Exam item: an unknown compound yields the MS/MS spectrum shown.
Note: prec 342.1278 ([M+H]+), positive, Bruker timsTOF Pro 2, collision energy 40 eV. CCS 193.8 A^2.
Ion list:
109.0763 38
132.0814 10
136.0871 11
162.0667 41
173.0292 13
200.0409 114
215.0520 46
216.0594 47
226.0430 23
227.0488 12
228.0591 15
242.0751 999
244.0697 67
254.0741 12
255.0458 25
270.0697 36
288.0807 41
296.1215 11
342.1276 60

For [M+H]+ the neutral molecule weighs 342.1278 - 1.0073 = 341.1205.
formula_candidates=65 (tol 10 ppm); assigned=C18H19N3O2S; error=+2.1 ppm; rdbe=11
Proposed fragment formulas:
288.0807 C14H14N3O2S+, loss of C4H6
270.0697 C14H12N3OS+, loss of C4H8O
242.0751 C13H12N3S+, loss of C5H8O2
216.0594 C11H10N3S+, loss of C7H10O2
200.0409 C11H8N2S+, loss of C7H12NO2
Substructure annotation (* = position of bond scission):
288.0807 *OC(C)C(=O)Nc1ccc(-c2cn3ccsc3n2)cc1
270.0697 *C(C)C(=O)Nc1ccc(-c2cn3ccsc3n2)cc1
216.0594 *Nc1ccc(-c2cn3ccsc3n2)cc1
200.0409 *c1ccc(-c2cn3ccsc3n2)cc1
Verdict: CC(OCC1CC1)C(=O)Nc1ccc(-c2cn3ccsc3n2)cc1 (formula C18H19N3O2S).
Alternative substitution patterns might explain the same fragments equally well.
